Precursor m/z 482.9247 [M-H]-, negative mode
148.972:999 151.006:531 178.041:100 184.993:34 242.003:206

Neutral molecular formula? C18H14BrClN2O3S2
Molecular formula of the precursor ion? C18H13BrClN2O3S2-
Proposed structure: c1cc(N2C(=NC(=O)c3ccc(Br)cc3)SC3CS(=O)(=O)CC32)ccc1Cl
Instrument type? Orbitrap ID-X
Collision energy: 15% (normalized)
